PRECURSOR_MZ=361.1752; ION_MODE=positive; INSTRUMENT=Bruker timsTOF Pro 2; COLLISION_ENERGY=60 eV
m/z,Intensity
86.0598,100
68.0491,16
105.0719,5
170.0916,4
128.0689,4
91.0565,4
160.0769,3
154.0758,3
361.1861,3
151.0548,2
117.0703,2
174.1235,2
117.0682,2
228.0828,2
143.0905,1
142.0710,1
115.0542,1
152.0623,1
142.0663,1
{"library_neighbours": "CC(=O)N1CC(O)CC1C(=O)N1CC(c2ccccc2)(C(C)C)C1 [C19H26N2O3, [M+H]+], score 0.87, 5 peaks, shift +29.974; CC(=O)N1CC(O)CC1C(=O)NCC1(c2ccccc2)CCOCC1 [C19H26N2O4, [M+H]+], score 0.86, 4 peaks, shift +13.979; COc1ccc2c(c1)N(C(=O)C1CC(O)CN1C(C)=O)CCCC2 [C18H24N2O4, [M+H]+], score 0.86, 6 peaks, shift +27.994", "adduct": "[M+Na]+", "formula": "C18H22N6O", "rdbe": "11", "smiles": "CCc1nc2n(n1)CCCC2NC(=O)NC(C)c1cccc(C#N)c1"}
